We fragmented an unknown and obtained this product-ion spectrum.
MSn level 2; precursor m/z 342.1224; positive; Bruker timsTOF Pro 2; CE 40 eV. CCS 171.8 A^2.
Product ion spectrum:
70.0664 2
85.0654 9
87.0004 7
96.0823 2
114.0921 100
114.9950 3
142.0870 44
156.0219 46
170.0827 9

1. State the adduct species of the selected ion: [M+H]+
2. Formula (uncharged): C15H20ClN3O4
3. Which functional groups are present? amide; lactam; alcohol; methoxy; pyridine; aryl chloride
4. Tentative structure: O(C)c1ncc(CNC(=O)CN2CCCCC(O)C2=O)cc1Cl
